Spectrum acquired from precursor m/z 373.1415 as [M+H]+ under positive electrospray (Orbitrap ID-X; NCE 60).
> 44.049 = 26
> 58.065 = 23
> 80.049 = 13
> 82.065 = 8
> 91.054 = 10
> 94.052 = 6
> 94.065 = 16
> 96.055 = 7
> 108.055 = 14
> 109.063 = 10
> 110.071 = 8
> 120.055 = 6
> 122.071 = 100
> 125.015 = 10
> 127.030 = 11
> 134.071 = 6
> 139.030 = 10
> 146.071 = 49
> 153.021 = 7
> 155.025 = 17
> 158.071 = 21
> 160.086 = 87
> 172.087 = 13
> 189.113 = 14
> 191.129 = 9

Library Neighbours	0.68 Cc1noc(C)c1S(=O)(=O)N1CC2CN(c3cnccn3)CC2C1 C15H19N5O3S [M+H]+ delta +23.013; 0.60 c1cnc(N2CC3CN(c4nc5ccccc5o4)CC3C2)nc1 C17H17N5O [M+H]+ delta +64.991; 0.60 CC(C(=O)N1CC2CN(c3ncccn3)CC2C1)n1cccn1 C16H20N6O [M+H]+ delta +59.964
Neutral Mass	372.1353
Formula	C19H21ClN4O2
Fragments	160.086 C9H10N3+; 146.071 C8H8N3+; 122.071 C6H8N3+; 58.065 C3H8N+; 44.049 C2H6N+
Smiles	Cc1cc(OCC(=O)N2CC3CN(c4ncccn4)CC3C2)ccc1Cl
